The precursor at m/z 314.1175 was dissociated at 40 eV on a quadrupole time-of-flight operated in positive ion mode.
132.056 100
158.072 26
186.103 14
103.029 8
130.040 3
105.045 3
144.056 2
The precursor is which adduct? [M+H]+. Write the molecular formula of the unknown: C16H16ClN5. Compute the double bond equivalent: 11. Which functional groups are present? nitrile; pyridine; piperidine; aryl chloride. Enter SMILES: C1CC(Nc2ccc(Cl)cn2)CCN1c1ccc(C#N)cn1.
